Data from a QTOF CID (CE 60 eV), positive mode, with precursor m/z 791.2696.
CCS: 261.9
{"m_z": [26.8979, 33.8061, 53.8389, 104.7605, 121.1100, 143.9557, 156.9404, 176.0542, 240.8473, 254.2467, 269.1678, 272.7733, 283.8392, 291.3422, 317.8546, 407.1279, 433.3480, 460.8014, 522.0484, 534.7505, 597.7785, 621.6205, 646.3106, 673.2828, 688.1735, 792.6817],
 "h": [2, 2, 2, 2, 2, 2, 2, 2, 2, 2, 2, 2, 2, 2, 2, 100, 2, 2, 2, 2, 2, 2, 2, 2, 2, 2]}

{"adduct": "[2M+Na]+", "neutral_mass": "384.1398", "formula": "C20H18F2N4O2", "name": "N-{1-[(2,4-difluorophenyl)methyl]-2-oxopiperidin-3-yl}pyrazolo[1,5-a]pyridine-3-carboxamide", "smiles": "O=C(NC1CCCN(Cc2ccc(F)cc2F)C1=O)c1cnn2ccccc12"}
